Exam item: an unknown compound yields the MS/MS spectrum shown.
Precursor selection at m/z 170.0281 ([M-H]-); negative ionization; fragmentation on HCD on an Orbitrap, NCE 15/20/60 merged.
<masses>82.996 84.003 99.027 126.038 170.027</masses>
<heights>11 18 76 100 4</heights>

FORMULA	C7H9NO2S
SMILES	CC(C)c1ncsc1C(=O)O
NAME	4-Isopropylthiazole-5-carboxylic acid
